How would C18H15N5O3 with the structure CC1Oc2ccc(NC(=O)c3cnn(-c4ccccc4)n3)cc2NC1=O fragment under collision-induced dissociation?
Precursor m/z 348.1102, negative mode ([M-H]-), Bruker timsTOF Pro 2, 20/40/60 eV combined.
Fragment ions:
major [> 30 %]: [92.052, 117.046, 144.057, 203.047, 348.112]
moderate [5–30 %]: [175.053]
minor [≤ 5 %]: [149.035, 159.021, 175.015]
